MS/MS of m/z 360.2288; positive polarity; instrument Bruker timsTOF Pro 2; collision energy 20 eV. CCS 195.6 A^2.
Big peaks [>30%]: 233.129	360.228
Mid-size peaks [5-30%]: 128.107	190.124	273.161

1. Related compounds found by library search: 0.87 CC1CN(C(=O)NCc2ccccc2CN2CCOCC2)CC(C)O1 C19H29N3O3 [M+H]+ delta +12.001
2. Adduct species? [M+H]+
3. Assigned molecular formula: C20H29N3O3
4. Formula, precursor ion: C20H30N3O3+
5. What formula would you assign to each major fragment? 273.161 C16H21N2O2+; 233.129 C13H17N2O2+; 190.124 C12H16NO+; 128.107 C7H14NO+
6. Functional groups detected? tertiary amine; urea; benzene ring; morpholine
7. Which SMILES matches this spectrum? O=C(NC(CN1CCOCC1)c1ccccc1)N1CC2(CCOCC2)C1
8. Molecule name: N-[2-(morpholin-4-yl)-1-phenylethyl]-7-oxa-2-azaspiro[3.5]nonane-2-carboxamide
